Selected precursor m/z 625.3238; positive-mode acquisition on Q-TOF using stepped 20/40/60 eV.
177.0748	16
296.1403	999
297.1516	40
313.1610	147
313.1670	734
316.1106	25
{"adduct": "[2M+H]+", "neutral_mass": "312.1586", "formula": "C17H20N4O2", "smiles": "CC1(C(=O)Nc2ccc(-n3ccc(C(N)=O)n3)cc2)CCCC1"}
